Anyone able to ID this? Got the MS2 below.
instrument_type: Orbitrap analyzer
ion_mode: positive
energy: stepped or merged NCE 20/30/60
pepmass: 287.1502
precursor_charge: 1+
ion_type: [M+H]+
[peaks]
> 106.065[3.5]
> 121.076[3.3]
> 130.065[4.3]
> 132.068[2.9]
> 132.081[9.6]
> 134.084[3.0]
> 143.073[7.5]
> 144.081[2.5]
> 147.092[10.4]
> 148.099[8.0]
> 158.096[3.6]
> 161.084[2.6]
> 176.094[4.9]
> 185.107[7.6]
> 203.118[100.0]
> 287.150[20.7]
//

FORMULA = C15H18N4O2
SMILES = c12ccc(NC(C)c3nc(C)no3)cc1CCCC(=O)N2
